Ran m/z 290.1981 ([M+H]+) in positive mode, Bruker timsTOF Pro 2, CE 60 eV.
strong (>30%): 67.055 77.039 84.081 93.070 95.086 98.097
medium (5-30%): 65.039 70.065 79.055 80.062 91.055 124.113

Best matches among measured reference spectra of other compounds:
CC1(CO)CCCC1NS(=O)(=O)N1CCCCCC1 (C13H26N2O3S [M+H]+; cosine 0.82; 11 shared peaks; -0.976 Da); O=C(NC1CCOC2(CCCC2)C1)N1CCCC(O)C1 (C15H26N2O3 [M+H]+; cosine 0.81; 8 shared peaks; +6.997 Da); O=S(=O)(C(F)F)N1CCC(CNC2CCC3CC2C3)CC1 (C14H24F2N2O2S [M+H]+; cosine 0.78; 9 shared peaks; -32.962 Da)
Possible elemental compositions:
C15H23N5O (+1.9 ppm), C13H28N3O2P (-3.8 ppm), C14H28ClN3O (-4.4 ppm), C10H23F4N5 (+6.4 ppm); 8 CHNOPSFCl formulas within 10 ppm
Formula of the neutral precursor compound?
C15H23N5O
Give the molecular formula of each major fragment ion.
98.097 C6H12N+; 95.086 C7H11+; 93.070 C7H9+; 91.055 C7H7+; 84.081 C5H10N+; 77.039 C6H5+; 67.055 C5H7+; 65.039 C5H5+
Informative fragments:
84.081 = tetrahydropyridinium (piperidine type)
Output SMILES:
NC(=O)c1ncn(C2CCCN(CC3CC=CCC3)C2)n1
